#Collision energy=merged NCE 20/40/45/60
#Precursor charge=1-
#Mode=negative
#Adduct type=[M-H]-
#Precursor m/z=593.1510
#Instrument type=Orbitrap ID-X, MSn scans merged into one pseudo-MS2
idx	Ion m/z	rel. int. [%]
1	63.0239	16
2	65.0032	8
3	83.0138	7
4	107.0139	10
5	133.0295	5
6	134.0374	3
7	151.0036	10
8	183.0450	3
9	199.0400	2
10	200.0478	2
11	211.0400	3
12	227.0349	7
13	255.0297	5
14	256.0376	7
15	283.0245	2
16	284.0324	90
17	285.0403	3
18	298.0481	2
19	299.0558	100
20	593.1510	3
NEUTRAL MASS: 594.1585
CANDIDATE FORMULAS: C27H30O15 (-0.3 ppm), C21H39O13PS2 (+2.2 ppm), C19H37ClF2O14S (+3.7 ppm), C26H28ClF5N2O6 (+4.5 ppm), C25H27FN4O12 (-4.5 ppm); 454 CHNOPSFCl formulas within 5 ppm
FORMULA: C27H30O15
FRAGMENTS: 299.0558 C16H11O6-; 284.0324 C15H8O6-; 151.0036 C7H3O4-; 107.0139 C6H3O2-; 63.0239 C5H3-
CLASS: Flavonoids
NP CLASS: Shikimates and Phenylpropanoids / Flavonoids / Flavones
GROUPS: phenol, alcohol, methoxy, glycoside, benzene ring
NAME: 3'-Methoxyapiin
SMILES: OC1C(O)C(CO)OC(Oc2cc(O)c3c(=O)cc(-c4ccc(O)c(OC)c4)oc3c2)C1OC1OCC(O)(CO)C1O
REPORTED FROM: Apium graveolens
